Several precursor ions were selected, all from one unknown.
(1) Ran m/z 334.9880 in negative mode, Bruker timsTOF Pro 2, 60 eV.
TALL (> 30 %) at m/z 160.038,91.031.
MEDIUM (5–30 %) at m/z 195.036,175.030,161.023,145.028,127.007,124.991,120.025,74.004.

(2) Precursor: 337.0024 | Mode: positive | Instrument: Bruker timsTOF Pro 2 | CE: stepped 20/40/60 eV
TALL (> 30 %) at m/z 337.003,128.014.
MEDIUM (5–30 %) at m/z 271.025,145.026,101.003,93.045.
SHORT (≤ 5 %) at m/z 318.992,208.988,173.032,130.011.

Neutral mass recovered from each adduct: 335.9953 from 334.9880 as [M-H]-, 335.9951 from 337.0024 as [M+H]+.
What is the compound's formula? C12H8ClF3N2O2S. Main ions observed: from the [M-H]- precursor, 145.028 C7H4F3-; 127.007 C5H4ClN2-; 124.991 C5H2ClN2-; 91.031 C5H3N2-; 74.004 C5N-. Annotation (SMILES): Clc1cccnc1NS(=O)(=O)c1cccc(C(F)(F)F)c1.
